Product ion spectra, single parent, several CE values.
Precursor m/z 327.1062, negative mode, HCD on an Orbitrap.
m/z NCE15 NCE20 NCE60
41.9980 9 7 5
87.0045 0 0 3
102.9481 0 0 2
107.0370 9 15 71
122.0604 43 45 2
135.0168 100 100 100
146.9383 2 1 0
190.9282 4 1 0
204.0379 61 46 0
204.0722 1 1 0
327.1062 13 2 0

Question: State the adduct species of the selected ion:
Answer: [M-H]-
Question: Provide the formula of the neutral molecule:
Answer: C14H15F3N4O2
Question: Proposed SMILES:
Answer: COc1cccc(NC(=O)NCCn2ccc(C(F)(F)F)n2)c1
